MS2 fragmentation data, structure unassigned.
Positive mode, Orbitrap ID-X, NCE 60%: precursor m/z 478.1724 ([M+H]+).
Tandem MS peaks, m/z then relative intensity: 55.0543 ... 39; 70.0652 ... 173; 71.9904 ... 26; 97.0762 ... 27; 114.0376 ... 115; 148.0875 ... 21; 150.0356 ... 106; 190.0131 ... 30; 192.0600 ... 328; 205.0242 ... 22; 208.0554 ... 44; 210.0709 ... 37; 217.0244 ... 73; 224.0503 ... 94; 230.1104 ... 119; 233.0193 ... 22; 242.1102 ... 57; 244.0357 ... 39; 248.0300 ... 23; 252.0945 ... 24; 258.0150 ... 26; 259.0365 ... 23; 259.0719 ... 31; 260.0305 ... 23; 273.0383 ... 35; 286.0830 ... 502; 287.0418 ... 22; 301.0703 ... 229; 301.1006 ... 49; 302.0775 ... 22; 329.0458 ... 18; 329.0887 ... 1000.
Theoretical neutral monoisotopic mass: 477.1635
Parent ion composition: C25H25FN5O2S+
Major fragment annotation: 329.0887 C16H14FN4OS+; 244.0357 C12H7FN3S+; 70.0652 C4H8N+; 55.0543 C4H7+
Looking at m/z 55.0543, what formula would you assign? C4H7+
The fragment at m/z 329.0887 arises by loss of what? C9H11NO
Notable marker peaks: 70.0652 = pyrrolinium (proline/pyrrolidine immonium)
What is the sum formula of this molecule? C25H24FN5O2S
double_bond_equivalents: 16
What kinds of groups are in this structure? amide; aniline nitrogen; benzene ring; pyrrolidine; thiazole; aryl fluoride
Please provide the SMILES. O=C(Cn1nc(-c2ccc(F)cc2)c2sc(N3CCCC3)nc2c1=O)NCCc1ccccc1
